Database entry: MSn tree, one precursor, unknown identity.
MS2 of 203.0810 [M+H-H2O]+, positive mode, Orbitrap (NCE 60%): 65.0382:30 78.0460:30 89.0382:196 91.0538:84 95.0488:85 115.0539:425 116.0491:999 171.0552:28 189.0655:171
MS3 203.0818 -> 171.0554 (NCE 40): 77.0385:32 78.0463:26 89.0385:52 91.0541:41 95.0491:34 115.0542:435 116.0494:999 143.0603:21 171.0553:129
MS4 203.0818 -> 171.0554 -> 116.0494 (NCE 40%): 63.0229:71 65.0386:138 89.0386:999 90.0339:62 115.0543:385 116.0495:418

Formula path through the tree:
C11H11N2O2+ -(CH4O)-> C10H7N2O+ -(C2HNO)-> C8H6N+
Give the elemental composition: C11H12N2O3. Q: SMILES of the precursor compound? C1CC1NC(=O)Nc1cccc(C(=O)O)c1.
